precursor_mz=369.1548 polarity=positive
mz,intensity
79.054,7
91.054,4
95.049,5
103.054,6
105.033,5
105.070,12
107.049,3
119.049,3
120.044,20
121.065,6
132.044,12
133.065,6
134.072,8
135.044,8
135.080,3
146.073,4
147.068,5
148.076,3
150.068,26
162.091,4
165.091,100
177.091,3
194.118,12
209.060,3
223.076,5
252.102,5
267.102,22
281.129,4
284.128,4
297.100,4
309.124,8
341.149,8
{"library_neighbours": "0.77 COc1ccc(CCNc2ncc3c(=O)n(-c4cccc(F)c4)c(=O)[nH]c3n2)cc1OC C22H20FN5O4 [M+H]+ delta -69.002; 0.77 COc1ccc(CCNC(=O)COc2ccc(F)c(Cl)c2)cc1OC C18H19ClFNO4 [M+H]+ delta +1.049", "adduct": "[M+H]+", "candidate_formulas": "C12H17FN10O3 (+1.7 ppm), C17H22F2N4OS (-1.9 ppm), C19H20N4O4 (-2.5 ppm), C18H23F2N2O2P (+2.7 ppm), C15H16N10O2 (+4.8 ppm); 43 CHNOPSFCl formulas within 5 ppm", "formula": "C19H20N4O4", "precursor_ion": "C19H21N4O4+", "groups": "amide, methoxy, benzene ring", "smiles": "n1(CC(=O)NCCc2ccc(OC)c(OC)c2)nnc2ccccc2c1=O", "instrument": "Orbitrap ID-X", "collision_energy": "stepped or merged NCE 15/20/60"}
